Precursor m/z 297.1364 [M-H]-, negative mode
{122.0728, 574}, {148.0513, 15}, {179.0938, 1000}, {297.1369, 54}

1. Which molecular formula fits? C16H18N4O2
2. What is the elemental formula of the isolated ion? C16H17N4O2-
3. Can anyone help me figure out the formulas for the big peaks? 179.0938 C8H11N4O-; 122.0728 C6H8N3-
4. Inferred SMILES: O=C(Cc1ccccc1)NCC(=O)Nc1cc(C2CC2)n[nH]1
5. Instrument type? Bruker timsTOF Pro 2
6. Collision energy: 20/40/60 eV combined
7. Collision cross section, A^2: 180.5
